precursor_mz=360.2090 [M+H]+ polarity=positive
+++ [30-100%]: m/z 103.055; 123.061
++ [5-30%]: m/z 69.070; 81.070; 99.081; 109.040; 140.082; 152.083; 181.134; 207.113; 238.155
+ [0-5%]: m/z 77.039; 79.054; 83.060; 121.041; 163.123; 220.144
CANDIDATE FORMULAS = C21H30NO2P (+0.9 ppm), C20H26FN3O2 (+2.3 ppm), C17H30ClF4N (+4.0 ppm), C16H32ClF2NO3 (-6.0 ppm), C17H30FN3O2S (-7.1 ppm); 42 CHNOPSFCl formulas within 10 ppm
FORMULA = C20H26FN3O2
PRECURSOR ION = C20H27FN3O2+
FRAGMENTS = 238.155 C12H20N3O2+; 207.113 C11H15N2O2+; 123.061 C8H8F+; 103.055 C8H7+; 99.081 C6H11O+
SMILES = O=C(c1cnn(CC2CCOCC2)c1C)N(C)C(C)c1ccccc1F
INSTRUMENT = Bruker timsTOF Pro 2
COLLISION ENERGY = 40 eV
CCS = 189.6
